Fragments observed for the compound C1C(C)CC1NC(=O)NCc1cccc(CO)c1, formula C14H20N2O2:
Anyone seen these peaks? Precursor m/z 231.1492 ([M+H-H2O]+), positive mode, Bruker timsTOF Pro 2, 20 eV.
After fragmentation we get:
(84.0809,69) (105.0703,13) (118.0659,27) (120.0816,100) (129.0704,10) (146.0608,13) (163.0874,53) (231.1479,8)
